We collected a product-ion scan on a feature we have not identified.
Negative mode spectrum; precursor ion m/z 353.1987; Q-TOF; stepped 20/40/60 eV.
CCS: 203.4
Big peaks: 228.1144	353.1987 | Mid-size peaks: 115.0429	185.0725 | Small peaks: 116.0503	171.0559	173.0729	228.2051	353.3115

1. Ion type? [M-H]-
2. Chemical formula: C20H26N4O2
3. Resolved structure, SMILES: O=C(NC1CCCCC1)N1CCN(C(=O)c2ccc3[nH]ccc3c2)CC1
